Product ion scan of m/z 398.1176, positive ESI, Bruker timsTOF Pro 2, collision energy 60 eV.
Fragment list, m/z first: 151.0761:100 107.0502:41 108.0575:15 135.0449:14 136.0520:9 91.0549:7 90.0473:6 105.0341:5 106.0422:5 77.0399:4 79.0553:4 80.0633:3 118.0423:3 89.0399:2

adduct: [M+H]+
formula: C20H19N3O4S
smiles: COc1ccc(CNc2nc(-c3ccc4c(c3)NC(=O)CO4)cs2)cc1OC
